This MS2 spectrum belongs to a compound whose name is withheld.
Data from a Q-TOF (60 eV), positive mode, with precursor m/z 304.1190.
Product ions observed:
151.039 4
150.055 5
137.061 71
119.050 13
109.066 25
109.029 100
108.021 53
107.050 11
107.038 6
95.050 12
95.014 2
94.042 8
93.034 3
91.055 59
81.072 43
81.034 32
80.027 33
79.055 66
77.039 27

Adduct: [M+H]+
Formula: C16H17NO5
Smiles: CCCc1occc1C(=O)Nc1ccc(C(=O)O)c(OC)c1
